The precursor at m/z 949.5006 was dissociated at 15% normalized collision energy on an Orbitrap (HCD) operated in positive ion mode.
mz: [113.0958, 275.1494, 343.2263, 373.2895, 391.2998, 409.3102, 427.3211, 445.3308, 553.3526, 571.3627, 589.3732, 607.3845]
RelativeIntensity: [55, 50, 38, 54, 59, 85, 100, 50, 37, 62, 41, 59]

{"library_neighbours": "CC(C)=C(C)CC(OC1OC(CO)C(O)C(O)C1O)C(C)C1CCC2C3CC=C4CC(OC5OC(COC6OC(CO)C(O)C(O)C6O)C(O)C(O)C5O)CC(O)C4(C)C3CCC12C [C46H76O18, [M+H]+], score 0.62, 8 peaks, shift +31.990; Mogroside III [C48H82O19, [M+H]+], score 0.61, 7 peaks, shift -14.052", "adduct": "[M+H]+", "formula": "C46H76O20", "precursor_ion": "C46H77O20+", "fragments": "571.3627 C34H51O7+; 427.3211 C28H43O3+; 409.3102 C28H41O2+", "class": "Steroidal glycosides", "groups": "alcohol; glycoside; epoxide; steroid-type tetracycle", "smiles": "CC(C)=C(C)CC(O)C(C)C1CCC2C3C4OC4C4(O)CC(OC5OC(CO)C(OC6OC(CO)C(OC7OC(CO)C(O)C(O)C7O)C(O)C6O)C(O)C5O)CC(O)C4(C)C3CCC12C"}
